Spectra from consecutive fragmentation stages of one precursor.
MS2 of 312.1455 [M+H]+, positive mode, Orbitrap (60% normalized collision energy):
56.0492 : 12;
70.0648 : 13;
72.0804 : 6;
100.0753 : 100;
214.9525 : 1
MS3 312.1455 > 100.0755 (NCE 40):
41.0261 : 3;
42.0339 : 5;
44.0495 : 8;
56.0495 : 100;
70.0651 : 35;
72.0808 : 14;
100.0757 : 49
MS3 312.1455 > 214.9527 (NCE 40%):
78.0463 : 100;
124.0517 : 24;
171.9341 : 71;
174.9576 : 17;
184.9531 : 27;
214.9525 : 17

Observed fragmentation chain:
C16H18N5O2+ -(C11H8N4O)-> C5H10NO+
Q: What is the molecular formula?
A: C16H17N5O2
Q: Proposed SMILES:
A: N#Cc1cnn(-c2ccccc2)c1NC(=O)CN1CCOCC1
